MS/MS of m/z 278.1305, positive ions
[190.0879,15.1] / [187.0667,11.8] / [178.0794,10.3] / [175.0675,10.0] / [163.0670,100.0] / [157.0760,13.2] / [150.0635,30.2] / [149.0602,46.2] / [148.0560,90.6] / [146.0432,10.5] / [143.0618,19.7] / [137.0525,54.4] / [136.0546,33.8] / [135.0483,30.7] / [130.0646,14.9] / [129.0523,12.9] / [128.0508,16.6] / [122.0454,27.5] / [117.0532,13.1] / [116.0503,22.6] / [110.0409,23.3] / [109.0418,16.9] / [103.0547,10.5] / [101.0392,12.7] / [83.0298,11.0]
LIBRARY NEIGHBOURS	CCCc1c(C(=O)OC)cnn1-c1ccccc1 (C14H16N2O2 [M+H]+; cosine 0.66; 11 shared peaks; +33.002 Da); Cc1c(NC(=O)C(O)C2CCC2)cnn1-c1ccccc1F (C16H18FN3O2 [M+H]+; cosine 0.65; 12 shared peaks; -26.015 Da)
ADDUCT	[M+H]+
FORMULA	C14H16FN3O2
FRAGMENTS	187.0667 C11H8FN2+, 175.0675 C10H8FN2+, 157.0760 C10H9N2+, 149.0602 C9H9O2+, 136.0546 C8H7FN+, 135.0483 C8H6FN+, 110.0409 C6H5FN+
SMILES	COC(=O)CNc1ccc(-n2nc(C)cc2C)c(F)c1
INSTRUMENT	Bruker timsTOF Pro 2
COLLISION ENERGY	60 eV
CCS	166.5
